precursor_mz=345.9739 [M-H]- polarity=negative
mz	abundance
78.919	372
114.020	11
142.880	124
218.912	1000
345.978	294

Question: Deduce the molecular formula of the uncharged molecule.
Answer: C12H14BrNO4S
Question: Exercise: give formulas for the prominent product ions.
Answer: 218.912 C6H4BrO2S-, 78.919 Br-
Question: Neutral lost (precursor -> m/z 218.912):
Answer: C6H9NO2
Question: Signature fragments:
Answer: 78.919 = bromide
Question: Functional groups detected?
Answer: carboxylic acid, sulfonamide, benzene ring, pyrrolidine, aryl bromide
Question: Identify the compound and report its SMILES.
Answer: CC1CCN(S(=O)(=O)c2ccccc2Br)C1C(=O)O
Question: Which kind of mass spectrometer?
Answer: Bruker timsTOF Pro 2
Question: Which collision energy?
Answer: 20 eV
Question: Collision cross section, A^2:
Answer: 165.0
